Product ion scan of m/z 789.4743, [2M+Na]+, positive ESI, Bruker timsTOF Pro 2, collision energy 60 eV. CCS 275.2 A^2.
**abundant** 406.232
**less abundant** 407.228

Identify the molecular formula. C20H29N7O
Major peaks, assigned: 406.232 C20H29N7NaO+
